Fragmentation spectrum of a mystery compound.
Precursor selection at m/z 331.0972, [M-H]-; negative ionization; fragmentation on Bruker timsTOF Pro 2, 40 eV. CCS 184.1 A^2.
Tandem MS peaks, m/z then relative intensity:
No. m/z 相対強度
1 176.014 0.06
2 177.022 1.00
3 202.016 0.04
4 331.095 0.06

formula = C16H17ClN4O2
smiles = C1CCCC(NC(=O)c2c[nH]nc2-c2ccc(Cl)cc2)C(=O)N1
